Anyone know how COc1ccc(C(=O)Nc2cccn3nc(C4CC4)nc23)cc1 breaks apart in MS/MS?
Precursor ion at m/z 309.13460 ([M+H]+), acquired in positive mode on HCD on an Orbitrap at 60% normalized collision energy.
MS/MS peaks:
(77.03851 | 5) [C6H5+], (92.02557 | 5) [C6H4O+], (95.04903 | 19) [C6H7O+], (105.04460 | 7), (125.05957 | 11), (131.06029 | 7), (133.05220 | 10) [C8H7NO+], (135.04398 | 100) [C8H7O2+], (157.06342 | 5) [C9H7N3+], (181.06341 | 5), (208.07464 | 7), (209.05850 | 7), (210.06633 | 6), (224.08202 | 29), (247.09791 | 9) [C15H11N4+], (248.10561 | 16), (251.09278 | 7) [C14H11N4O+], (275.09285 | 5) [C16H11N4O+], (291.12432 | 39) [C17H15N4O+]
